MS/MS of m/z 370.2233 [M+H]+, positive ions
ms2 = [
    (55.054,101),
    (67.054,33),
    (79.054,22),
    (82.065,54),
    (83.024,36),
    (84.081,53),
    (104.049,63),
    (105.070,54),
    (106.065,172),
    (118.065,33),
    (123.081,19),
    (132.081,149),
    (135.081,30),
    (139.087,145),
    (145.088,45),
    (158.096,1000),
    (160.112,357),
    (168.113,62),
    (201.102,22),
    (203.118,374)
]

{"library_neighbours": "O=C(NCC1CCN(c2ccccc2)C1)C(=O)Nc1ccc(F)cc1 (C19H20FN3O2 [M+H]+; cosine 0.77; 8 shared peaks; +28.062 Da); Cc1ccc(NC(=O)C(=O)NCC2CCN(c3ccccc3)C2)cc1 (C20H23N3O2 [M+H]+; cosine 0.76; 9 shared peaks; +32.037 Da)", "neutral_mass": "369.2165", "candidate_formulas": "C20H27N5O2 (-1.2 ppm), C11H29FN9O2P (-1.5 ppm), C17H28FN5O3 (-4.3 ppm); 17 CHNOPSFCl formulas within 5 ppm", "formula": "C20H27N5O2", "rdbe": "10", "smiles": "Cc1noc(C2CCCN(C(=O)NCC3CCN(c4ccccc4)C3)C2)n1", "instrument": "Orbitrap ID-X", "collision_energy": "NCE 60"}
